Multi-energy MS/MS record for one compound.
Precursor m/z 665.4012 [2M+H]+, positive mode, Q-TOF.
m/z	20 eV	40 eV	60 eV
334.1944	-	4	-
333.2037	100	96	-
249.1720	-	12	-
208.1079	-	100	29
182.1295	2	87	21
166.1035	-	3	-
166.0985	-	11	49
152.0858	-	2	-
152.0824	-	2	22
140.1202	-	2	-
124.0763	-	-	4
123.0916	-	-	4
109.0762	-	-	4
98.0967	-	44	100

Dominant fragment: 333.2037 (C16H25N6O2+) at low energy, 98.0967 (C6H12N+) at high energy.
So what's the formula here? C16H24N6O2. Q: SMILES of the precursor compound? CCCn1cc(NC(=O)N2CCCCCC2c2noc(C)n2)cn1.
